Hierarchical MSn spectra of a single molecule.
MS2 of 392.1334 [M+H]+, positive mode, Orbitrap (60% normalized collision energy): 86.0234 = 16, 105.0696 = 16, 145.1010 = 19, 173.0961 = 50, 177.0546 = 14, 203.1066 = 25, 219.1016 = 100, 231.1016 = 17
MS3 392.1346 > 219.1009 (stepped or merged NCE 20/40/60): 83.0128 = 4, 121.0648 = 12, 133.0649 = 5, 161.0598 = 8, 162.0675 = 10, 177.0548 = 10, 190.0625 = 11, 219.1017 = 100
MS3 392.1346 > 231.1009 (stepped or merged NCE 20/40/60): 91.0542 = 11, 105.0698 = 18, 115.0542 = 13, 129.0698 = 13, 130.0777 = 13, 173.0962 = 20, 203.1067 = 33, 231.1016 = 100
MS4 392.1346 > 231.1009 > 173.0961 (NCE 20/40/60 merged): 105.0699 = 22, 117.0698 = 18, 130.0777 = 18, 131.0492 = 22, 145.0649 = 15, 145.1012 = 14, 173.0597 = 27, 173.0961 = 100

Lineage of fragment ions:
C19H22NO8+ -(C6H7NO5)-> C13H15O3+
C19H22NO8+ -(C5H7NO5)-> C14H15O3+ -(C2H2O2)-> C12H13O+
Formula	C19H21NO8
Smiles	CCCc1cc(=O)oc2c(C)c(OCC(=O)NC(CC(=O)O)C(=O)O)ccc12
Name	EiM07-16913
